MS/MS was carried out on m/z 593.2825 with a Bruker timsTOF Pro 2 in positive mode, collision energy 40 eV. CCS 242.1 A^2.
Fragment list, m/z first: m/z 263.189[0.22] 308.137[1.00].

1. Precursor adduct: [2M+Na]+
2. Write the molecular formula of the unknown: C16H19N3O2
